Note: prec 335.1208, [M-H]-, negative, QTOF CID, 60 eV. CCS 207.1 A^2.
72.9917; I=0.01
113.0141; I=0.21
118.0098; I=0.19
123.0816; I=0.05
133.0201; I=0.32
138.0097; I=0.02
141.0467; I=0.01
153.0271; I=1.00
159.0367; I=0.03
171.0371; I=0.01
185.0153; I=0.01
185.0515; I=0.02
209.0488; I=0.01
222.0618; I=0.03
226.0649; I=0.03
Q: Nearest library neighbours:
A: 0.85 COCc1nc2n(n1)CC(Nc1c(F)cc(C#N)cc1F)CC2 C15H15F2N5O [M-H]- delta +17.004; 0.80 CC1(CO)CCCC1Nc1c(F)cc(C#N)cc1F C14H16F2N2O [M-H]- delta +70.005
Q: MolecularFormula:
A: C17H18F2N2O3
Q: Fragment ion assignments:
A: 153.0271 C7H3F2N2-, 133.0201 C7H2FN2-, 123.0816 C8H11O-, 118.0098 C7HFN-, 113.0141 C7HN2-
Q: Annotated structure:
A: N#Cc1cc(F)c(N2CCC(C3CCC(C(=O)O)O3)CC2)c(F)c1
